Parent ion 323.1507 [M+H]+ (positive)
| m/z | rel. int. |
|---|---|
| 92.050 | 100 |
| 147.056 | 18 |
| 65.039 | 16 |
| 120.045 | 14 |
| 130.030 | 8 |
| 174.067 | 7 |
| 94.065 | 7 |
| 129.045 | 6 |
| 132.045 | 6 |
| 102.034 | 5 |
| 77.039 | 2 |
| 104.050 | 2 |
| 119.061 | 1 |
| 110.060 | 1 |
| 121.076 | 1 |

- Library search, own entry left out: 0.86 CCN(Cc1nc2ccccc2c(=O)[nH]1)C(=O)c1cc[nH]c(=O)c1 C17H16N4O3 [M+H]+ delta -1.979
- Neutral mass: 322.1430
- Candidate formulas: C9H20FN8O2P (+1.0 ppm), C18H18N4O2 (+1.4 ppm), C10H22F4N4OS (-5.0 ppm), C12H23ClN4O4 (+8.2 ppm), C15H28ClO3P (-9.4 ppm); 41 CHNOPSFCl formulas within 10 ppm
- State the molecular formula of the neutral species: C18H18N4O2
- Assign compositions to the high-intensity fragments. 147.056 C8H7N2O+; 120.045 C7H6NO+; 92.050 C6H6N+
- Proposed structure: c1(CN(CC)C(=O)c2ccnc(C)c2)nc2ccccc2c(=O)[nH]1
- Which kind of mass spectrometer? Bruker timsTOF Pro 2
- Which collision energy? 60 eV
- Collision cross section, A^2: 178.2
